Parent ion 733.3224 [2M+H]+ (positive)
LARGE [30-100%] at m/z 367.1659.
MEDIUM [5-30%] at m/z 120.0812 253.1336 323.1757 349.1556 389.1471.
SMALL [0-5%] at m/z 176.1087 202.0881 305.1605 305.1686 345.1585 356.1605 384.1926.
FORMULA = C21H22N2O4
FRAGMENTS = 367.1659 C21H23N2O4+, 323.1757 C20H23N2O2+, 253.1336 C16H17N2O+
SMILES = CC(C)(C(=O)O)C(=O)Nc1ccc(CC(=O)N2CCc3ccccc32)cc1
INSTRUMENT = Bruker timsTOF Pro 2
COLLISION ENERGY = 20/40/60 eV combined
CCS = 268.3
